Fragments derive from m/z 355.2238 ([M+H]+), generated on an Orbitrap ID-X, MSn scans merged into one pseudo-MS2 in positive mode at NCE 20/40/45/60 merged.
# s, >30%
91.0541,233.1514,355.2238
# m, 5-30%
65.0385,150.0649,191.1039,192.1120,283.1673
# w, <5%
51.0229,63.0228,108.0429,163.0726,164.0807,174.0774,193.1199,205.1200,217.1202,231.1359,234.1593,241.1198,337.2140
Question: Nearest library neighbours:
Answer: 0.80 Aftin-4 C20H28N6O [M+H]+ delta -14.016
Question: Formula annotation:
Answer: C19H26N6O
Question: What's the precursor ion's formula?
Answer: C19H27N6O+
Question: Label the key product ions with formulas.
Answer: 283.1673 C15H19N6+, 233.1514 C11H17N6+, 91.0541 C7H7+
Question: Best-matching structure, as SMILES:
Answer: CCCn1cnc2c(NCc3ccccc3)nc(NC(CC)CO)nc21
Question: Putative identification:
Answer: Ca2+ channel agonist 1
